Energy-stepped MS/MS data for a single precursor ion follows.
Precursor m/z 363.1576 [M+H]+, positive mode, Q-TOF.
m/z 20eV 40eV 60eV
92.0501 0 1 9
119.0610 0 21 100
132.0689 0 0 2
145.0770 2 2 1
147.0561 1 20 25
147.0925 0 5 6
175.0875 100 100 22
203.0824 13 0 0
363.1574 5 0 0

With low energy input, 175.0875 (C10H11N2O+) is the prominent product ion; with high energy input, 119.0610 (C7H7N2+) is.
Q: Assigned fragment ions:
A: 203.0824 C11H11N2O2+; 175.0875 C10H11N2O+; 147.0561 C8H7N2O+; 119.0610 C7H7N2+
Q: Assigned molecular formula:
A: C19H18N6O2
Q: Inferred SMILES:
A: c1cn(-c2cccc(NC(=O)Cn3c(=O)n(CC)c4ccccc43)c2)nn1
